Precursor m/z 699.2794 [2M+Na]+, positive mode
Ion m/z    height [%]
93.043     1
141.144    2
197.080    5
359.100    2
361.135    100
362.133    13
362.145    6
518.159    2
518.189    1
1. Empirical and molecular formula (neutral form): C17H20F2N2O3
2. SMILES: C1(C(=O)O)CCN(C(=O)NCC2(c3ccc(F)cc3F)CC2)CC1
3. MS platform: Bruker timsTOF Pro 2
4. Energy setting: stepped 20/40/60 eV
5. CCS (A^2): 245.4
